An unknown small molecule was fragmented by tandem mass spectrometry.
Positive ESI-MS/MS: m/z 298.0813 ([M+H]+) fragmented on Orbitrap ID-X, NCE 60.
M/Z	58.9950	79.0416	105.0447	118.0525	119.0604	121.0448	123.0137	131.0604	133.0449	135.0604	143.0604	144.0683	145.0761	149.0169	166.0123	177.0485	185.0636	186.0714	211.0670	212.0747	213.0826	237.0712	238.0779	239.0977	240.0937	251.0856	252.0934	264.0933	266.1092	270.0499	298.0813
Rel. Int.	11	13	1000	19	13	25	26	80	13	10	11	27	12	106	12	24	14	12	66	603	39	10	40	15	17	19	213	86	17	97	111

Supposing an [M+H]+ ion, M works out to 298.0813 - 1.0073 = 297.0740 Da.
Tolerance 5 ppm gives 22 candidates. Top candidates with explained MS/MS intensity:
C10H12ClN7O2 -0.3 ppm, 48%
C10H11F4N3O3 +1.2 ppm, 50%
C16H12FN3S +1.4 ppm, 100%
C9H20N3O2PS2 +1.9 ppm, 49%
C13H13F2N3OS -2.4 ppm, 78%
The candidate C16H12FN3S wins on explained fragment intensity; error +1.4 ppm, RDBE 12.
My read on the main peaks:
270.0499 C14H9FN3S+, loss of ethylene (C2H4)
264.0933 C16H11FN3+, loss of hydrogen sulfide (H2S)
252.0934 C15H11FN3+, loss of CH2S
238.0779 C14H9FN3+, loss of C2H4S
Substructures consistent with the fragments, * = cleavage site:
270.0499 *Sc1nc(-c2ccc(F)cc2)c(-c2ccncc2)n1*
264.0933 *CCn1c(*)nc(-c2ccc(F)cc2)c1-c1ccncc1
252.0934 *Cn1c(*)nc(-c2ccc(F)cc2)c1-c1ccncc1
238.0779 *c1nc(-c2ccc(F)cc2)c(-c2ccncc2)n1*
Class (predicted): Organoheterocyclic compounds > Azoles > Imidazoles
Final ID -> Fc1ccc(-c2nc3n(c2-c2ccncc2)CCS3)cc1 | C16H12FN3S
